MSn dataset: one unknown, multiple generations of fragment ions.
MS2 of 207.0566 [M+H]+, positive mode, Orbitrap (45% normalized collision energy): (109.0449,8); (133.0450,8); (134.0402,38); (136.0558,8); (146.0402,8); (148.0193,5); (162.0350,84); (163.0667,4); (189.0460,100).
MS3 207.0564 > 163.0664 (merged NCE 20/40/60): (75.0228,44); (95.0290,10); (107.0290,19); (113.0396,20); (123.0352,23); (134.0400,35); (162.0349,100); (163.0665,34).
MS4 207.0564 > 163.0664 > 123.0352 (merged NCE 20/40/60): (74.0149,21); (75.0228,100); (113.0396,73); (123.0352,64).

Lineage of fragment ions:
C10H8FN2O2+ -(CO2)-> C9H8FN2+ -(C3H4)-> C6H4FN2+
1. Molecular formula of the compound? C10H7FN2O2
2. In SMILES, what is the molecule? O=C(O)c1cn[nH]c1-c1ccc(F)cc1
